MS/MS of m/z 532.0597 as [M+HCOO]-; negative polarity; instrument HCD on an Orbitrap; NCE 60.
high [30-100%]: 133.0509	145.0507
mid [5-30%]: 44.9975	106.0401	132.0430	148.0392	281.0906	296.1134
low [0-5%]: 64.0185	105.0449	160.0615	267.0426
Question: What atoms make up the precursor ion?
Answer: C23H20Cl2N5O4S-
Question: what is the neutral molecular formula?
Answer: C22H19Cl2N5O2S
Question: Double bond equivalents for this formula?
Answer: 15
Question: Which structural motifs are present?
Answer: amide; methoxy; thioether; benzene ring; aryl chloride
Question: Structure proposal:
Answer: COc1ccc(C(=O)NCCc2nnc3ccc(SCc4ccc(Cl)cc4Cl)nn23)cc1
